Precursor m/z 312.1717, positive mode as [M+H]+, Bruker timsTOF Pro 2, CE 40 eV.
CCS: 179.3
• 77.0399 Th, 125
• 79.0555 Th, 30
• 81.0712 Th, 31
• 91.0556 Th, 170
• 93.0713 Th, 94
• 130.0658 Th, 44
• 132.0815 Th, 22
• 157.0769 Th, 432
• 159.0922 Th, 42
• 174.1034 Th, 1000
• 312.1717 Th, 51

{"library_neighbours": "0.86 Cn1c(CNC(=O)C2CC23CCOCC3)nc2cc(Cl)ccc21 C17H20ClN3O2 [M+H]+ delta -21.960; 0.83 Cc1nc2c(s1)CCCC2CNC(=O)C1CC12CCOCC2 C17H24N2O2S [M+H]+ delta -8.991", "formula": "C18H21N3O2", "precursor_ion": "C18H22N3O2+", "groups": "pyridine", "smiles": "c1cc2c(c(-c3noc(C4CC45CCOCC5)n3)n1)CCCC2"}
